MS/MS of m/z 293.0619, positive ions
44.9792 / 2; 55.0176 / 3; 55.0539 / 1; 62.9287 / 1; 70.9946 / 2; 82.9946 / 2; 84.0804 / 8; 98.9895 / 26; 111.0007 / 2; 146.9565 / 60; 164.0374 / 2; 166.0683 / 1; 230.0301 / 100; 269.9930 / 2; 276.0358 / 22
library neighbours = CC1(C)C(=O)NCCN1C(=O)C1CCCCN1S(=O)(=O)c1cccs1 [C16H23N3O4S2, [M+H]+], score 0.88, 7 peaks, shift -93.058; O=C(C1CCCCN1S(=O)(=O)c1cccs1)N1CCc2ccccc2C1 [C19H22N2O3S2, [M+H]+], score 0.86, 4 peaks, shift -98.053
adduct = [M+NH4]+
neutral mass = 275.0286
formula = C10H13NO4S2
neutral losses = H3N (ammonia from the adduct) to 276.0358
diagnostic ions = 84.0804 = tetrahydropyridinium (piperidine type)
smiles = O=C(O)C1CCCCN1S(=O)(=O)c1cccs1
instrument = Orbitrap ID-X
collision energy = NCE 15/20/60 merged
